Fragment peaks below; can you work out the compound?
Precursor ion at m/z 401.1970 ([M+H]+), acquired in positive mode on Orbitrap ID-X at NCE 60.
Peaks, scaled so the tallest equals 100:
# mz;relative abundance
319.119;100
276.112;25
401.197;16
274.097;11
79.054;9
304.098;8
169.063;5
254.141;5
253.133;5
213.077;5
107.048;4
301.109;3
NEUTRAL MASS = 400.1899
PRECURSOR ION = C24H25N4O2+
FORMULA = C24H24N4O2
RDBE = 15
GROUPS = amide, benzene ring, pyridine, pyrazole
SMILES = c12cnc3ccc(C(=O)NC4CCCCC4)cc3c1[nH]n(-c1ccc(C)cc1)c2=O
